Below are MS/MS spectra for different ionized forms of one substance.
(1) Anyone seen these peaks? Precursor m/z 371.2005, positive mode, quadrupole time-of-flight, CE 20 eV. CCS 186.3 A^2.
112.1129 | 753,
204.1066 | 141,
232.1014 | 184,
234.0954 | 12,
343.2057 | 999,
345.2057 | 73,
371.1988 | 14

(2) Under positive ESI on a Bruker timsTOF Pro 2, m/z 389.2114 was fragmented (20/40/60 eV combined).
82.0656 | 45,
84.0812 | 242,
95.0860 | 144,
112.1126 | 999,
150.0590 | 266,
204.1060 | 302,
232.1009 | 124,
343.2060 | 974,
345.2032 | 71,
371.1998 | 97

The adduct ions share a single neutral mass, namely 388.2038 from 371.2005 as [M+H-H2O]+, 388.2041 from 389.2114 as [M+H]+.
{"formula": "C18H32N2O5S", "fragments": "from the [M+H]+ precursor, 343.2060 C17H31N2O3S+; 204.1060 C9H18NO2S+; 150.0590 C5H12NO2S+; 112.1126 C7H14N+; 84.0812 C5H10N+", "smiles": "C(=O)(O)C1(NC(=O)C2CCN(S(=O)(=O)CCCC)CC2)CCC(C)CC1"}
